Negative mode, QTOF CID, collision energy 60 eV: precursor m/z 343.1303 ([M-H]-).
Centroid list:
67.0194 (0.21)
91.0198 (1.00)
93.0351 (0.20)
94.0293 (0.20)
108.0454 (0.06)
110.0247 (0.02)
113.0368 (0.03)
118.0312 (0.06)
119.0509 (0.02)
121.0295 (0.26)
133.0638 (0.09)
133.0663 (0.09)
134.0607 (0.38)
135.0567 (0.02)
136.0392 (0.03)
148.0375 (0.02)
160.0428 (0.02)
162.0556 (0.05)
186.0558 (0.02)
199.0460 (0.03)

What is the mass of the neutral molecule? 344.1372. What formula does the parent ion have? C18H19N2O5-. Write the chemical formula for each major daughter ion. 134.0607 C8H8NO-; 121.0295 C7H5O2-; 94.0293 C5H4NO-; 91.0198 C6H3O-; 67.0194 C4H3O-. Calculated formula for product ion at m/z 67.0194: C4H3O-. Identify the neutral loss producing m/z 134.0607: C10H11NO4. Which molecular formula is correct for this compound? C18H20N2O5. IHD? 10. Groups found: amide, benzene ring, furan. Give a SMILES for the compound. CC(NC(=O)c1ccoc1)C(=O)NC(C)(C)c1ccc2c(c1)OCO2. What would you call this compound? N-[2-(1,3-dioxaindan-5-yl)propan-2-yl]-2-[(furan-3-yl)formamido]propanamide.
